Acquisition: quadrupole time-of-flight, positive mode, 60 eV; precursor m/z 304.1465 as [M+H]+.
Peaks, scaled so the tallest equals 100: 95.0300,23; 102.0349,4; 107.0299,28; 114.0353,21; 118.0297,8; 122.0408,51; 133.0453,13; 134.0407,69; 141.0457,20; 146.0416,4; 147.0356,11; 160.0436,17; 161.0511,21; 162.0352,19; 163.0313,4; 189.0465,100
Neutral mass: 303.1383. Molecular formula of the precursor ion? C16H19FN3O2+. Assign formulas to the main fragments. 189.0465 C10H6FN2O+, 161.0511 C9H6FN2+, 95.0300 C6H4F+. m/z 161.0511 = C9H6FN2+. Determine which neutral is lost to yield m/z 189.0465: C6H13NO. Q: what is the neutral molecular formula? C16H18FN3O2. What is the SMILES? CC1CC(O)CCN1C(=O)c1cnn(-c2ccccc2F)c1.
